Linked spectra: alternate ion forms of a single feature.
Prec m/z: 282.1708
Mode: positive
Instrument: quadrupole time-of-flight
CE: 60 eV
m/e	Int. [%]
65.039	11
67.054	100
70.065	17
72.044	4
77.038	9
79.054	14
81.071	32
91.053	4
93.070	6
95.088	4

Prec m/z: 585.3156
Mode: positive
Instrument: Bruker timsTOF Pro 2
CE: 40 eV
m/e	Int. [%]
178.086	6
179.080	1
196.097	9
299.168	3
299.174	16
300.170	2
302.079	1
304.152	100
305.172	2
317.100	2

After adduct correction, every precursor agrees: 281.1635 from 282.1708 as [M+H]+; 281.1632 from 585.3156 as [2M+Na]+.
Best-fit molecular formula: C15H23NO4. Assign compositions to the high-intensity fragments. from the [2M+Na]+ precursor, 304.152 C15H23NNaO4+, 196.097 C10H14NO3+, 178.086 C10H12NO2+. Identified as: 3-[2-(cyclopent-2-en-1-yl)-N-(oxan-4-yl)acetamido]propanoic acid. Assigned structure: O=C(O)CCN(C(=O)CC1C=CCC1)C1CCOCC1.
